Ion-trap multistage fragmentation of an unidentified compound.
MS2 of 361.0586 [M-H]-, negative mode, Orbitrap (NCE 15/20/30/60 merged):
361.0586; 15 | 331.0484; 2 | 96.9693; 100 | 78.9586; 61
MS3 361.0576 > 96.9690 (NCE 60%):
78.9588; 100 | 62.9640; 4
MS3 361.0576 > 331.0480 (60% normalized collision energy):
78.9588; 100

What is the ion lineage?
C16H14N2O6P- -(C16H12N2O2)-> H2O4P-
C16H14N2O6P- -(CH2O)-> C15H12N2O5P-
Formula: C16H15N2O6P
Class: Diphenylmethanes
Smiles: O=C1NC(c2ccccc2)(c2ccccc2)C(=O)N1COP(=O)(O)O
Name: Fosphenytoin
